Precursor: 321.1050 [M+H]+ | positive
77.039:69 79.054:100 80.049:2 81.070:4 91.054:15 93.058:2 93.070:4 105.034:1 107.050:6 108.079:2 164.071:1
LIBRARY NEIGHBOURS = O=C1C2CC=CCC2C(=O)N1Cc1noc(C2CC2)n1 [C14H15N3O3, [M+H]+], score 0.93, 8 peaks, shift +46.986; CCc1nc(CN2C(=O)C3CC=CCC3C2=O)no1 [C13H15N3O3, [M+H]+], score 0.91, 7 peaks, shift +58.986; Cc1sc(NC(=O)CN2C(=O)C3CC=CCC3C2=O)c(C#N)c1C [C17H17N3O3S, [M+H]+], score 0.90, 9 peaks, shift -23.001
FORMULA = C16H14F2N2O3
PRECURSOR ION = C16H15F2N2O3+
FRAGMENTS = 107.050 C7H7O+; 93.070 C7H9+; 91.054 C7H7+; 81.070 C6H9+; 79.054 C6H7+; 77.039 C6H5+
DIAGNOSTIC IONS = 77.039 = phenyl
SMILES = O=C(CN1C(=O)C2CC=CCC2C1=O)Nc1cc(F)ccc1F
INSTRUMENT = Bruker timsTOF Pro 2
COLLISION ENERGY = 60 eV
CCS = 171.2
